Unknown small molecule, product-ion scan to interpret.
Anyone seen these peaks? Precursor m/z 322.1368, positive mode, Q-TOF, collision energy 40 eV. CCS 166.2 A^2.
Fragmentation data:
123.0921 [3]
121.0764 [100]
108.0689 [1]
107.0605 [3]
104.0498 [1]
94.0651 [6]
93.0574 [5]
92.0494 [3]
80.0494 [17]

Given [M+H]+, one obtains M = 322.1368 - 1.0073 = 321.1295 Da.
Elemental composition C16H17F2N3O2 (+2.0 ppm, RDBE 9), picked from 41 formulas within 10 ppm.
Explaining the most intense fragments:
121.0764 C7H9N2+, loss of C9H9F2NO2
94.0651 C6H8N+, loss of C10H10F2N2O2
93.0574 C6H7N+, loss of C10H11F2N2O2
92.0494 C6H6N+, loss of C10H12F2N2O2
80.0494 C5H6N+, loss of C11H12F2N2O2
The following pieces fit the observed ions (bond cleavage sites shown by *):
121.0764 *N(C)Cc1ccncc1
94.0651 *Cc1ccncc1
93.0574 *Cc1ccncc1
92.0494 *Cc1ccncc1
Match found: C16H17F2N3O2 / CN(Cc1ccncc1)C(=O)NCCOc1ccc(F)c(F)c1
